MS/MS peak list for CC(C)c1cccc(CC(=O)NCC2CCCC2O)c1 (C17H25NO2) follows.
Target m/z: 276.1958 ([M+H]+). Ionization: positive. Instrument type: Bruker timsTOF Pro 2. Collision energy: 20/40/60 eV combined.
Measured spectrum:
{"mzs": [81.0703, 91.0547, 98.0970, 105.0702, 117.0702, 133.1015, 148.0761, 258.1856],
 "intensities": [22.0, 20.9, 69.0, 15.5, 19.2, 100.0, 25.1, 59.5],
 "label": ["C6H9+", "C7H7+", "C6H12N+", "C8H9+", "C9H9+", "C10H13+", "C9H10NO+", "C17H24NO+"]}
